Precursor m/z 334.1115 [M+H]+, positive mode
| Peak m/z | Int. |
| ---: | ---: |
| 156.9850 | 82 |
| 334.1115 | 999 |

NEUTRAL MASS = 333.1044
CANDIDATE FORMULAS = C17H17ClFN3O (-0.6 ppm), C14H20FNO5S (-1.2 ppm), C17H19NO4S (+2.2 ppm), C11H21F2NO6S (-4.6 ppm), C18H12FN5O (+4.9 ppm); 30 CHNOPSFCl formulas within 5 ppm
FORMULA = C17H17ClFN3O
SMILES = Cc1ccncc1N1CCN(C(=O)c2cc(Cl)ccc2F)CC1
INSTRUMENT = Orbitrap ID-X
COLLISION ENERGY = NCE 20%
